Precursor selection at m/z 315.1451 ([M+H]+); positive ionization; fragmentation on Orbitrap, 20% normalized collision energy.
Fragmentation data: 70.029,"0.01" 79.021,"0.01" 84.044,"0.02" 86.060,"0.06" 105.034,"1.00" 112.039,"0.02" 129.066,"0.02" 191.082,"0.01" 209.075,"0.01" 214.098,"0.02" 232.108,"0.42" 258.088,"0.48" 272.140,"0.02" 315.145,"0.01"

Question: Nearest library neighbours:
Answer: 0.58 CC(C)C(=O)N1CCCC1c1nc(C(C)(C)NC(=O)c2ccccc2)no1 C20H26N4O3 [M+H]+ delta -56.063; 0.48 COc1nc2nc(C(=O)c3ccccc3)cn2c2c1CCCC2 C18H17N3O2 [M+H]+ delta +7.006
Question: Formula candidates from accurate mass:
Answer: C16H18N4O3 (-0.2 ppm), C16H26O2S2 (+1.3 ppm), C9H24ClN6O2P (-2.8 ppm), C11H18F4N4O2 (+3.9 ppm), C15H22O7 (+4.0 ppm); 21 CHNOPSFCl formulas within 5 ppm
Question: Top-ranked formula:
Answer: C16H18N4O3
Question: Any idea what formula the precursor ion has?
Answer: C16H19N4O3+
Question: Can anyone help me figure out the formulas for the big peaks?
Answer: 258.088 C13H12N3O3+, 232.108 C12H14N3O2+, 86.060 C4H8NO+
Question: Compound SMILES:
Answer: C1C(c2noc(-c3ccccc3)n2)OCCN1C(=O)NC1CC1
